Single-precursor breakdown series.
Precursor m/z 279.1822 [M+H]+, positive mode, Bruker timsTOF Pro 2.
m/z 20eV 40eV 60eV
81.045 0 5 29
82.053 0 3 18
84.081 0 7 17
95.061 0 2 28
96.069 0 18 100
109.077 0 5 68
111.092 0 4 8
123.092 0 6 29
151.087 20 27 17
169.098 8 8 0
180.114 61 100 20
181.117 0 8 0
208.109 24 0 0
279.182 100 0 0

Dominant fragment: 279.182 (C14H23N4O2+) at low energy, 96.069 (C5H8N2+) at high energy.
{"fragments": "208.109 C10H14N3O2+; 180.114 C9H14N3O+; 151.087 C8H11N2O+; 123.092 C7H11N2+; 109.077 C6H9N2+; 96.069 C5H8N2+; 95.061 C5H7N2+; 84.081 C5H10N+", "formula": "C14H22N4O2", "name": "N-[2-oxo-2-(pyrrolidin-1-yl)ethyl]-2-(2-propyl-1H-imidazol-1-yl)acetamide", "smiles": "CCCc1nccn1CC(=O)NCC(=O)N1CCCC1"}
